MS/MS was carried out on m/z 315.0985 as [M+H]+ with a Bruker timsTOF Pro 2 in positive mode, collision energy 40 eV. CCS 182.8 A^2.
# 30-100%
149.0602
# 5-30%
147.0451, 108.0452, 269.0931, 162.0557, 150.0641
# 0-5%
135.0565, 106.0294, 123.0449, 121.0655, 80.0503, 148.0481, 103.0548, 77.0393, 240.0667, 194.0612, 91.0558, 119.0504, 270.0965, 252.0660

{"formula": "C16H14N2O5", "smiles": "O=C(NCc1ccc2c(c1)OCCO2)c1ccc(C(=O)O)nc1"}
